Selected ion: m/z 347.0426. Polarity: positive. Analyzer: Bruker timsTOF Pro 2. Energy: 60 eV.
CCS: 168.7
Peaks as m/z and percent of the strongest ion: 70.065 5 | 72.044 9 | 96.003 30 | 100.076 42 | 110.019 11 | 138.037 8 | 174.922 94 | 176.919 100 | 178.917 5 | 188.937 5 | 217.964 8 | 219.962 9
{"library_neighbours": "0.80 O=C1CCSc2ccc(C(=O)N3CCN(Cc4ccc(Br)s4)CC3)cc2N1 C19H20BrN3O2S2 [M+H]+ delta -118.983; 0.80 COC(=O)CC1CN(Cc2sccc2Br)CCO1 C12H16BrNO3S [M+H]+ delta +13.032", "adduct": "[M+H]+", "formula": "C13H19BrN2O2S", "precursor_ion": "C13H20BrN2O2S+", "fragments": "217.964 C7H9BrNS+, 174.922 C5H4BrS+, 138.037 C7H8NS+, 100.076 C5H10NO+, 72.044 C3H6NO+", "rdbe": "5", "smiles": "CN(C)C(C(=O)N1CCCOCC1)c1cc(Br)cs1"}
